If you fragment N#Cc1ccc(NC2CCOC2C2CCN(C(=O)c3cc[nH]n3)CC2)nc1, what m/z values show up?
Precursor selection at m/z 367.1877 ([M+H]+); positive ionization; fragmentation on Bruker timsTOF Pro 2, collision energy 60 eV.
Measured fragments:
s (above 30% of base peak): m/z 95.0247
m (5-30%): m/z 82.0658 91.0547 103.0297 146.0718 158.0716
w (below 5%): m/z 77.0393 110.0973 119.0610 120.0570 132.0560 154.1233
Collision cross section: 184.4
